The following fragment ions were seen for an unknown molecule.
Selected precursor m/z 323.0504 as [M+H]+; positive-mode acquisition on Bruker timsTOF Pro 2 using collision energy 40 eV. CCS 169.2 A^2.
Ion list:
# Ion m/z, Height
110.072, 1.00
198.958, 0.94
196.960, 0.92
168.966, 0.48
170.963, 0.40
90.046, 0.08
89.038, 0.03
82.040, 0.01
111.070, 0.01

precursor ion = C13H16BrN4O+
formula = C13H15BrN4O
rdbe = 8
smiles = Cc1cc(Br)ccc1C(=O)NCCc1nncn1C
